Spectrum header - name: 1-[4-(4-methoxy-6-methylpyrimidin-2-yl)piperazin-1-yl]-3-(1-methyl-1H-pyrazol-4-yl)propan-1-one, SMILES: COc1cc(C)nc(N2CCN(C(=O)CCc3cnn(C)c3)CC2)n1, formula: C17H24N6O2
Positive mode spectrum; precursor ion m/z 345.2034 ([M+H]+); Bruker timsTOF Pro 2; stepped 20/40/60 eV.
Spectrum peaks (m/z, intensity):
|MZ|height|
|---|---|
|83.0609|31|
|84.0449|21|
|95.0609|587|
|109.0766|57|
|123.0560|54|
|140.0823|69|
|151.0747|41|
|166.0982|675|
|192.1136|36|
|207.1249|22|
|209.1405|459|
|345.2044|999|
Collision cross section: 175.1
